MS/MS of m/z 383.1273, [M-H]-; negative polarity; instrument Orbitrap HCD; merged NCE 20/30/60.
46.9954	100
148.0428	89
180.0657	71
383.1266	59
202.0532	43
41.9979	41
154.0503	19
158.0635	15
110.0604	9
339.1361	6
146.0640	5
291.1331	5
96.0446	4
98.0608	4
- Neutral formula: C17H24N2O6S
- Tentative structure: COc1ccc(C(=O)NCCC(=O)NC(CCSC)C(=O)O)cc1OC
